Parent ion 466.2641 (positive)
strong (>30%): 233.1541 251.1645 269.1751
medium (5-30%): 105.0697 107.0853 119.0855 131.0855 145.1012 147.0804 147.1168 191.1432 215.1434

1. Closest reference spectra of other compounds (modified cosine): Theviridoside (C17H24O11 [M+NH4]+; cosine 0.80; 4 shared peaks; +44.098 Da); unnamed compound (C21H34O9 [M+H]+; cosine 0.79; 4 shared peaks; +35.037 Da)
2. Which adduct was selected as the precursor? [M+NH4]+
3. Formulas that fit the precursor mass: C15H37FN6O4S2 (+0.2 ppm), C15H37N4O9P (+1.0 ppm), C21H36O10 (-1.3 ppm), C20H40ClF2O4P (-4.0 ppm), C23H38F2O2S2 (+4.8 ppm); 72 CHNOPSFCl formulas within 5 ppm
4. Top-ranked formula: C21H36O10
5. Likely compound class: Terpene glycosides
6. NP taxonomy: Terpenoids / Sesquiterpenoids
7. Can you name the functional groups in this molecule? ketone; alcohol; glycoside
8. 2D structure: CC(C)(OC1OC(CO)C(O)C(O)C1O)C1CCC(O)(CO)C2CC(=O)C(C)(O)C2C1
9. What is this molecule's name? Atractyloside A
10. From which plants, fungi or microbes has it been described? Atractylodes lancea, Atractylodes japonica, Atractylodes macrocephala
11. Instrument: Orbitrap ID-X
12. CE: merged NCE 15/20/60
